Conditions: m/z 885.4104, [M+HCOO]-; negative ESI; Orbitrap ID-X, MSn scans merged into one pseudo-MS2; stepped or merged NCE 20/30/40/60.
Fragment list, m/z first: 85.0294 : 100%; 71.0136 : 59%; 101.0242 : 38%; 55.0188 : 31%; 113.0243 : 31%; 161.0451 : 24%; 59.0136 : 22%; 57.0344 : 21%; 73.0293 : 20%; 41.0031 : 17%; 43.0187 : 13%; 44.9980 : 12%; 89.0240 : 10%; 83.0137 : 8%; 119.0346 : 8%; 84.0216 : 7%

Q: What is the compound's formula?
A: C42H64O17
Q: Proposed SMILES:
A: C1(OC2OC(COC3OC(CO)C(O)C(O)C3O)C(O)C(O)C2O)C(C)OC(OC2CCC3(C)C(CCC45CCC(C6=CC(=O)OC6)C(C)(CCC43)C5=O)C2)CC1OC
Q: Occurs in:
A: Nerium oleander
